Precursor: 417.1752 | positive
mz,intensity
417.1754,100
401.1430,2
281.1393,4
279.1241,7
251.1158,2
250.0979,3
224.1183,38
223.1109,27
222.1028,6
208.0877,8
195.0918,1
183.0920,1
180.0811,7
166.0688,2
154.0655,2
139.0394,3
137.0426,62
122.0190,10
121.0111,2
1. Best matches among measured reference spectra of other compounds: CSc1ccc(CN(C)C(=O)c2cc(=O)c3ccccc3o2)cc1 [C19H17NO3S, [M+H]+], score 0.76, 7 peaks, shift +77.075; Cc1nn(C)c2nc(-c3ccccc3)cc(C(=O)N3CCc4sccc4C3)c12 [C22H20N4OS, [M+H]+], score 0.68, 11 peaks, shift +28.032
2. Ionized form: [M+H]+
3. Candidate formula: C24H24N4OS
4. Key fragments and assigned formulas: 281.1393 C16H17N4O+; 279.1241 C16H15N4O+; 250.0979 C15H12N3O+; 224.1183 C14H14N3+; 222.1028 C14H12N3+; 208.0877 C13H10N3+; 137.0426 C8H9S+; 122.0190 C7H6S+
5. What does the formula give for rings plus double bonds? 15
6. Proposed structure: c1ccccc1-c1cc(C(=O)N(C)Cc2ccc(SC)cc2)c2c(C)nn(C)c2n1
7. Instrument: Bruker timsTOF Pro 2
8. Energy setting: stepped 20/40/60 eV
9. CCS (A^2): 197.1
